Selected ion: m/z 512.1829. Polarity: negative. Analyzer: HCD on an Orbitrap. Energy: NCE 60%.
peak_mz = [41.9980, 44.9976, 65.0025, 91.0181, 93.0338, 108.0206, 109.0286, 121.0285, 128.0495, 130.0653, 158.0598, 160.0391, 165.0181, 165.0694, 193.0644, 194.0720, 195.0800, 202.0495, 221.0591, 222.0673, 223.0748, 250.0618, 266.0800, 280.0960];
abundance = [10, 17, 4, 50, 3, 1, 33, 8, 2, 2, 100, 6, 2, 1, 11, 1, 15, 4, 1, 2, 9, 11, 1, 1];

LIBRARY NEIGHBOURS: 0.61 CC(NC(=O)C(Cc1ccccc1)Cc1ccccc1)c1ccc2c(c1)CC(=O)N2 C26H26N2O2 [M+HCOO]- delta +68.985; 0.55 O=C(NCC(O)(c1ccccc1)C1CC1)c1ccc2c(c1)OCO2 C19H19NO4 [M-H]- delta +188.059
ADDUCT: [M+HCOO]-
NEUTRAL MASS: 467.1845
FORMULA: C28H25N3O4
GROUPS: amide, lactam, benzene ring, indole
SMILES: CN1C(=O)c2ccccc2C(C(=O)NCCc2c[nH]c3ccccc23)C1c1ccc2c(c1)OCO2
